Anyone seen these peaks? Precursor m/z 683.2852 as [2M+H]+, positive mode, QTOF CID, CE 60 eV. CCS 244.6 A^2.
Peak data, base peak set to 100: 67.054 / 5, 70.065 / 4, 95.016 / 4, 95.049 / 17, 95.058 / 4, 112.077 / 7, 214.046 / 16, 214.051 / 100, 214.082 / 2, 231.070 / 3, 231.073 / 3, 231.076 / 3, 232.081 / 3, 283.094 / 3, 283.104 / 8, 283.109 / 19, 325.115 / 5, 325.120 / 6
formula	C18H19N3O4
smiles	NC(=O)CC(NC(=O)c1cccc(NC(=O)c2ccco2)c1)C1CC1
